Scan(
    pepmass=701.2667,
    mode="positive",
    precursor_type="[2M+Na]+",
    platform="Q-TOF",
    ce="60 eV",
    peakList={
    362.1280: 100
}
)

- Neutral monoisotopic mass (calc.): 339.1383
- Identify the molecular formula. C19H18FN3O2
- Calculated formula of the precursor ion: C38H36F2N6NaO4+
- Which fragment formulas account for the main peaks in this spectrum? 362.1280 C19H18FN3NaO2+
- Total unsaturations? 12
